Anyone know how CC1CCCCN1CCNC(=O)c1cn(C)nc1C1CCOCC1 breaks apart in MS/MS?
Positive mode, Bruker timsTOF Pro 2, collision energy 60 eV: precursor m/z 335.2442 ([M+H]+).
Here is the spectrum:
106.066(64%) "C7H8N+",
120.057(89%) "C6H6N3+",
123.057(52%) "C6H7N2O+",
132.068(68%) "C8H8N2+",
147.093(100%) "C9H11N2+",
149.074(43%) "C8H9N2O+",
175.085(49%),
176.083(46%) "C9H10N3O+"
CCS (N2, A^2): 185.1
